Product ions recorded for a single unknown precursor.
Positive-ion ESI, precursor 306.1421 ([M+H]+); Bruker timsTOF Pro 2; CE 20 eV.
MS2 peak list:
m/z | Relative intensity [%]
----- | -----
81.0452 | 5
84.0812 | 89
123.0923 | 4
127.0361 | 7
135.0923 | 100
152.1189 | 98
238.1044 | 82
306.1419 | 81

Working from [M+H]+: M = 306.1421 - 1.0073 = 305.1348 Da.
Elemental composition C16H17F2N3O (+2.8 ppm, RDBE 9), picked from 26 formulas within 10 ppm.
The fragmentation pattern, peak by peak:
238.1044 C13H14F2NO+, loss of C3H4N2
127.0361 C7H5F2+, loss of C9H13N3O
84.0812 C5H10N+, loss of C11H8F2N2O; tetrahydropyridinium (piperidine type)
81.0452 C4H5N2+, loss of C12H13F2NO
Interpreted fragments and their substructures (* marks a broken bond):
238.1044 *C1CCCCN1C(=O)Cc1ccc(F)c(F)c1
127.0361 *Cc1ccc(F)c(F)c1
84.0812 *C1CCCCN1*
81.0452 *C(*)c1cn[nH]c1
Our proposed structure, O=C(Cc1ccc(F)c(F)c1)N1CCCCC1c1cn[nH]c1, matches the formula C16H17F2N3O.
Stereochemistry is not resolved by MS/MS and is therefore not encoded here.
